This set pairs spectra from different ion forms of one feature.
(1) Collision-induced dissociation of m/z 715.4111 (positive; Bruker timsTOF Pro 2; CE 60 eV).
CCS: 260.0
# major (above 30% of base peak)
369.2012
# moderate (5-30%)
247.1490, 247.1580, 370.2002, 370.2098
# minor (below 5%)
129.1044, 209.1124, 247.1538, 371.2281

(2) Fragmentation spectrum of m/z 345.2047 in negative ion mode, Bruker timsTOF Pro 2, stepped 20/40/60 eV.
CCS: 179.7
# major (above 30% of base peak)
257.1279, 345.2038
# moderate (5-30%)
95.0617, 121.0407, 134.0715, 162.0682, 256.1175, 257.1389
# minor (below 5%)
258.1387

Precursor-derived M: 346.2109 from 715.4111 as [2M+Na]+, 346.2120 from 345.2047 as [M-H]-.
Q: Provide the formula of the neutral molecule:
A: C17H26N6O2
Q: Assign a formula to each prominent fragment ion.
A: from the [M-H]- precursor, 162.0682 C8H8N3O-, 134.0715 C7H8N3-, 121.0407 C6H5N2O-, 95.0617 C5H7N2-
Q: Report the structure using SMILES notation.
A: C(C(=O)NCC1OCCN(CC)C1c1nccn1C)c1cc(C)[nH]n1
